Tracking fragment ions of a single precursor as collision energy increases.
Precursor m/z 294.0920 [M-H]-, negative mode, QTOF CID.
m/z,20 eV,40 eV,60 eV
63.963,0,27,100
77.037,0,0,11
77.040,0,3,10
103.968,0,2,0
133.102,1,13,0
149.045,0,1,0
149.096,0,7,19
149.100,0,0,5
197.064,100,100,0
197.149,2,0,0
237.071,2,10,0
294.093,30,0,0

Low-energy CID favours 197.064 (C10H13O2S-), whereas high-energy CID favours 63.963 (O2S-).
- Give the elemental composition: C13H17N3O3S
- Structure, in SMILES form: Cc1nc(NS(=O)(=O)c2ccccc2C(C)(C)C)no1
- Any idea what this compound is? 2-tert-butyl-N-(5-methyl-1,2,4-oxadiazol-3-yl)benzene-1-sulfonamide
